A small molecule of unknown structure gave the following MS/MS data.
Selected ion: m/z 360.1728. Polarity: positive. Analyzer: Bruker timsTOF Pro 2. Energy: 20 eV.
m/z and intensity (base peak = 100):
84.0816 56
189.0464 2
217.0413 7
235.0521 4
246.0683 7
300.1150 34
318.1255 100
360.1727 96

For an [M+H]+ ion, the uncharged species has mass 360.1728 - 1.0073 = 359.1655 Da.
10 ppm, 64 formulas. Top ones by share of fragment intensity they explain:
C10H25N5O9 +0.8 ppm, 100%
C19H22FN3O3 +2.8 ppm, 100%
C11H21N9O5 -2.9 ppm, 100%
C15H21N9S +4.1 ppm, 100%
C22H21N3O2 +6.0 ppm, 100%
C10H25N5O9 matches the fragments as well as C19H22FN3O3; still, the formula is C19H22FN3O3 (+2.8 ppm, RDBE 10).
Formulas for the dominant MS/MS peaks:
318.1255 C16H17FN3O3+, loss of propene (C3H6)
300.1150 C16H15FN3O2+, loss of C3H8O
246.0683 C12H9FN3O2+, loss of C7H14O
217.0413 C11H6FN2O2+, loss of C8H17NO
84.0816 C5H10N+, loss of C14H13FN2O3; tetrahydropyridinium (piperidine type)
Output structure CC(C)OC1CCCN(C(=O)c2nn(-c3ccc(F)cc3)ccc2=O)C1, formula C19H22FN3O3.
Because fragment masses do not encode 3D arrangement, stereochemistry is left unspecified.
